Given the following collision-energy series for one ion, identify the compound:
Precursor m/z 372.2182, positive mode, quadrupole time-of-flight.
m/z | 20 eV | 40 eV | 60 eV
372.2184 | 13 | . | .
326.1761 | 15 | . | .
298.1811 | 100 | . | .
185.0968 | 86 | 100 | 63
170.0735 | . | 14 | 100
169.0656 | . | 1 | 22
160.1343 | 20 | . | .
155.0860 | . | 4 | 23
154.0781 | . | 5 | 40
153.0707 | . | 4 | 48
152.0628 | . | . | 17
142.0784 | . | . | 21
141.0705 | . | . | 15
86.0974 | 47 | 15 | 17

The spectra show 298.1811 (C19H24NO2+) as the strongest signal at low energy, with 170.0735 (C12H10O+) taking its place at high energy.
Question: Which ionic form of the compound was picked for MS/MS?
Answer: [M+H]+
Question: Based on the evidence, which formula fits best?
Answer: C22H29NO4
Question: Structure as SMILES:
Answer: CCOC(=O)C(NC(=O)C(C)c1ccc2cc(OC)ccc2c1)C(C)(C)C
